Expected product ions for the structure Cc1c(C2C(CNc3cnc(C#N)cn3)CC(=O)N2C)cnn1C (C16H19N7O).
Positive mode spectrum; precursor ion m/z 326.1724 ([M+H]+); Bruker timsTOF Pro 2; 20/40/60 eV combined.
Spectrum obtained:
206.129/1.00
194.129/0.95
135.092/0.89
110.060/0.32
175.086/0.31
147.092/0.31
163.088/0.26
149.107/0.17
109.077/0.15
118.066/0.14
108.081/0.14
94.066/0.11
133.078/0.07
106.065/0.06
107.059/0.06
82.066/0.06
132.068/0.06
Collision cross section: 179.1
